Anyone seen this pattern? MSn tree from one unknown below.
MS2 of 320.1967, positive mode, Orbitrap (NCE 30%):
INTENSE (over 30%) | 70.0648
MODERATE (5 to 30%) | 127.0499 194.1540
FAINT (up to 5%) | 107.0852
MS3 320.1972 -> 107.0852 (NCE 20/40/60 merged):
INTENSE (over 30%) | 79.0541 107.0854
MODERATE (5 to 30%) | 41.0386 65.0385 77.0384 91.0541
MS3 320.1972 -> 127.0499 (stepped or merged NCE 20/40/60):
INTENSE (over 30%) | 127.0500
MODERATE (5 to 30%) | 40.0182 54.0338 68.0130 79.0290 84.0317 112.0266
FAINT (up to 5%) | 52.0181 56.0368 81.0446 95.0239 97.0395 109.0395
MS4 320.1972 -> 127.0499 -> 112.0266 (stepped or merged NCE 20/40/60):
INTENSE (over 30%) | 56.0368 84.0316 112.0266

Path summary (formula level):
C17H26N3O3+ -(C9H15N3O3)-> C8H11+
C17H26N3O3+ -(C12H19NO)-> C5H7N2O2+ -(CH3)-> C4H4N2O2+
Adduct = [M+H]+
Formula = C17H25N3O3
Smiles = COc1nccnc1OC1CCN(C(=O)CCC2CCCC2)C1
